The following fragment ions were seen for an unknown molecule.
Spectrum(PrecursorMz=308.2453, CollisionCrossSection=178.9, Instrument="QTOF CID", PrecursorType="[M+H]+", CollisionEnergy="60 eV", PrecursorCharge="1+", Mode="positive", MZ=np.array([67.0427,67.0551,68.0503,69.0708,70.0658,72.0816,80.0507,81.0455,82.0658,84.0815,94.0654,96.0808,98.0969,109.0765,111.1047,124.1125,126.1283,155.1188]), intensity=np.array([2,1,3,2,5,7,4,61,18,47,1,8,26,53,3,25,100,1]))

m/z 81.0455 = C4H5N2+
Determine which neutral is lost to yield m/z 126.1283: C8H14N4O
Notable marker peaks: 84.0815 = tetrahydropyridinium (piperidine type)
Molecular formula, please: C16H29N5O
Present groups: tertiary amine, urea, piperidine, pyrazole
Compound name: 3-[(1-ethyl-1H-pyrazol-3-yl)methyl]-1-methyl-1-(1-propylpiperidin-4-yl)urea
Predicted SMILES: CCCN1CCC(N(C)C(=O)NCc2ccn(CC)n2)CC1
